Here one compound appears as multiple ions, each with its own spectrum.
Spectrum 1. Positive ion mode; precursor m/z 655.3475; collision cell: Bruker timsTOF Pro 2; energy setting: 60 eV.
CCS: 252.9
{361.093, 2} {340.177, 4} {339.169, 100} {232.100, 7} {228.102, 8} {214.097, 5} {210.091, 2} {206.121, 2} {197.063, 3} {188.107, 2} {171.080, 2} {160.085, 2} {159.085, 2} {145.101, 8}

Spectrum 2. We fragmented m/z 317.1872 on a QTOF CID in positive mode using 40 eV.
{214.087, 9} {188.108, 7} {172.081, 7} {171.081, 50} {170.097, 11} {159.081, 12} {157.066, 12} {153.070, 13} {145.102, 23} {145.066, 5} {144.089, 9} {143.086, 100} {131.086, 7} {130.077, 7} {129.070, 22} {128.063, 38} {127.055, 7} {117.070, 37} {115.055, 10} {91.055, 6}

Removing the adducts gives 316.1791 from 655.3475 as [2M+Na]+, 316.1799 from 317.1872 as [M+H]+.
- From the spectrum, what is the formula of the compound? C18H24N2O3
- What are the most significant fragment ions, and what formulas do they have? from the [2M+Na]+ precursor, 339.169 C18H24N2NaO3+, 228.102 C14H14NO2+, 145.101 C11H13+
- Give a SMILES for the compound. C1(c2ccccc2C(=O)O)CCN(C(=O)NCC2CC2C)CC1
